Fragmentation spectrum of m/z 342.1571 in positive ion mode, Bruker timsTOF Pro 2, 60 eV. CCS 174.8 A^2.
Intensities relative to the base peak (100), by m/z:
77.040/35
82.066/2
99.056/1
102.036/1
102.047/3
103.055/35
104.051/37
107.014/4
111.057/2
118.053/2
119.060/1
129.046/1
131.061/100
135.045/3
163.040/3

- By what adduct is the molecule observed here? [M+H]+
- neutral_monoisotopic_mass: 341.1488
- Possible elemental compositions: C17H19N5O3 (+3.0 ppm), C12H20ClN9O (+5.5 ppm), C13H25ClFN3O4 (-5.7 ppm); 43 CHNOPSFCl formulas within 10 ppm
- Chemical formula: C17H19N5O3
- What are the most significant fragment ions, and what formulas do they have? 131.061 C8H7N2+, 107.014 C6H3O2+, 77.040 C6H5+
- Which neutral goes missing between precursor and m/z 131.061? C9H13N3O3
- Structure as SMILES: c1(OC2COCC2NC(=O)Cn2ncc3ccccc32)cnn(C)c1
- So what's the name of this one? 2-(1H-indazol-1-yl)-N-[(3S,4S)-4-[(1-methyl-1H-pyrazol-4-yl)oxy]oxolan-3-yl]acetamide
